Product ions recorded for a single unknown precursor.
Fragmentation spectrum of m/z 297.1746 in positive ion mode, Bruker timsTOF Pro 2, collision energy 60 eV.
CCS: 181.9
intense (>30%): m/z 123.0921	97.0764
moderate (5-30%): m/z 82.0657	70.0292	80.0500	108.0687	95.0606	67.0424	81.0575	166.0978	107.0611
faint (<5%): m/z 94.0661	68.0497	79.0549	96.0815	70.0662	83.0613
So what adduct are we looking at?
[M+H]+
What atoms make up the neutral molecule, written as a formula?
C14H24N4OS
Structure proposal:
CSC1CCC(NC(=O)NC(C)c2cn(C)nc2C)C1
